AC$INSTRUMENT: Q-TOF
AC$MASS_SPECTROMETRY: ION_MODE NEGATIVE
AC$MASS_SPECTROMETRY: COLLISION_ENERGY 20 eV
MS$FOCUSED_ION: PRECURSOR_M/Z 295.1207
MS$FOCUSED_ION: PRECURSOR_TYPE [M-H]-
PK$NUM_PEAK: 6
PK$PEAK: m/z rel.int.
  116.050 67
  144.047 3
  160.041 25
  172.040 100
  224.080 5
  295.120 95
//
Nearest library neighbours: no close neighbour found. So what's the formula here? C16H16N4O2. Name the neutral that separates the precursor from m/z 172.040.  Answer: C6H9N3. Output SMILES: Cc1nnc(COC(=O)c2cccc3cc[nH]c23)n1C1CC1.
